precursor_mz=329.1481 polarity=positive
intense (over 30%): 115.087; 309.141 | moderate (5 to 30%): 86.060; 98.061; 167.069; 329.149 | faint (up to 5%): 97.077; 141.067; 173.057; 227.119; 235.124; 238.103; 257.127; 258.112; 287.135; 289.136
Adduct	[M+H]+
Neutral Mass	328.1399
Formula	C16H19F3N2O2
Precursor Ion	C16H20F3N2O2+
Neutral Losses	FH (hydrogen fluoride) to 309.141
Smiles	CC(CC(=O)N1CCNC(=O)CC1)c1ccc(C(F)(F)F)cc1
Instrument	Bruker timsTOF Pro 2
Collision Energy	20 eV
Ccs	166.9
